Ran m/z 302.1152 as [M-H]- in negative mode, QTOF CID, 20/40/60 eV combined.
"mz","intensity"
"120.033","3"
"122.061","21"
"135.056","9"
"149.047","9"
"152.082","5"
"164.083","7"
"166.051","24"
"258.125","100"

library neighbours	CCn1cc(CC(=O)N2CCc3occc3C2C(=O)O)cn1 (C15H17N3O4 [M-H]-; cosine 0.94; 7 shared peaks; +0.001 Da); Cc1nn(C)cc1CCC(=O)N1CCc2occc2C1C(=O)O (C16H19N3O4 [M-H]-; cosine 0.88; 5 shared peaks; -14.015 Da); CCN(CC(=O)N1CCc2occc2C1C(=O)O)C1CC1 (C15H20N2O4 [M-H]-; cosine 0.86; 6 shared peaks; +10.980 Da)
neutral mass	303.1219
candidate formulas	C15H17N3O4 (+1.9 ppm), C12H18FN3O5 (-1.9 ppm), C10H18ClN7O2 (+4.7 ppm), C15H18ClN5 (-8.6 ppm); 37 CHNOPSFCl formulas within 10 ppm
formula	C15H17N3O4
precursor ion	C15H16N3O4-
neutral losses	CO2 (carbon dioxide) to 258.125
groups	carboxylic acid; amide; furan; pyrazole
smiles	Cc1nn(C)cc1CC(=O)N1CCc2occc2C1C(=O)O
